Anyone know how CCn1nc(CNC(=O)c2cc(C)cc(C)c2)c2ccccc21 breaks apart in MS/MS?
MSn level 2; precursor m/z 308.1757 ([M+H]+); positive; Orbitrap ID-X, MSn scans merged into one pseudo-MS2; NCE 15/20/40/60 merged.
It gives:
+ (<5%): m/z 51.023,105.045,105.070 [C8H9+],107.049,133.065 [C9H9O+],177.128
++ (5-30%): m/z 77.038 [C6H5+],95.049,104.049 [C7H6N+],308.176 [C19H22N3O+]
+++ (>30%): m/z 131.060 [C8H7N2+],159.092 [C10H11N2+]
